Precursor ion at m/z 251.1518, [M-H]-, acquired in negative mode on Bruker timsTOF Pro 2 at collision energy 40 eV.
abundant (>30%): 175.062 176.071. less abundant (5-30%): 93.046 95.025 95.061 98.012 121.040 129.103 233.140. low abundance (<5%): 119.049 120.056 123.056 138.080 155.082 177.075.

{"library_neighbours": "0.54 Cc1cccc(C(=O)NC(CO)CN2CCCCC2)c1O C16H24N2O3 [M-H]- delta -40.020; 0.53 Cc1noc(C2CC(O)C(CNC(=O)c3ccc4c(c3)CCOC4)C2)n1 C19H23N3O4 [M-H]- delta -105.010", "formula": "C12H20N4O2", "fragments": "175.062 C8H7N4O-, 129.103 C6H13N2O-, 95.025 C4H3N2O-", "smiles": "Cc1cc(CC(=O)NC(C(N)=O)C(C)(C)C)n[nH]1"}
